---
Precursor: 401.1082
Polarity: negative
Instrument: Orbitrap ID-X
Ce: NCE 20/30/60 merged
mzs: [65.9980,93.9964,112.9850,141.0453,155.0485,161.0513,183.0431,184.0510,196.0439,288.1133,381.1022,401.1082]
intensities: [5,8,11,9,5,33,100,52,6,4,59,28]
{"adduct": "[M-H]-", "neutral_mass": "402.1162", "candidate_formulas": "C18H21ClF2N2O4 (-0.8 ppm), C19H19FN4O3S (-1.8 ppm), C27H15FN2O (-3.4 ppm), C15H21ClFN6O2P (+4.6 ppm); 93 CHNOPSFCl formulas within 5 ppm", "formula": "C19H19FN4O3S", "smiles": "c1ccc(F)c(-c2[nH]ncc2C(=O)NC(C)c2cccc(S(=O)(=O)NC)c2)c1"}
